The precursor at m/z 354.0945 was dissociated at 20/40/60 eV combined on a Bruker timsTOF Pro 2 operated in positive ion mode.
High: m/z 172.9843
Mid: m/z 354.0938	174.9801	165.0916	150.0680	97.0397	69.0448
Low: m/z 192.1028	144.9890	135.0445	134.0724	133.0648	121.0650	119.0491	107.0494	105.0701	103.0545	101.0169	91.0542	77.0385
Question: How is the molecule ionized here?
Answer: [M+H]+
Question: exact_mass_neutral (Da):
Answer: 353.0868
Question: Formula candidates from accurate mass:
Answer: C15H19N3O3S2 (+1.2 ppm), C13H20ClNO8 (-1.5 ppm), C17H17F2NO3S (-7.1 ppm), C26H11NO (+8.9 ppm); 103 CHNOPSFCl formulas within 10 ppm
Question: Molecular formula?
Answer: C15H19N3O3S2
Question: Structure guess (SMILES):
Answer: COc1ccc(CCNC(=O)CSc2nnc(C)s2)cc1OC
